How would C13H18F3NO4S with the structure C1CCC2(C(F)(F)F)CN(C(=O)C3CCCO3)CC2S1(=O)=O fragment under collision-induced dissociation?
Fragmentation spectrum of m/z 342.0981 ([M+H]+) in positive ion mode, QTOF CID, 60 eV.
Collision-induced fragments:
major (> 30 %)	71.050 [C4H7O+], 244.062 [C8H13F3NO2S+]
moderate (5–30 %)	91.055, 110.097 [C7H12N+], 136.037 [C5H5F3N+], 215.035 [C7H10F3O2S+]
minor (≤ 5 %)	68.049 [C4H6N+], 77.039, 80.049 [C5H6N+], 99.061, 109.044, 111.060, 116.031 [C5H4F2N+], 118.065 [C8H8N+]
Collision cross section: 165.2
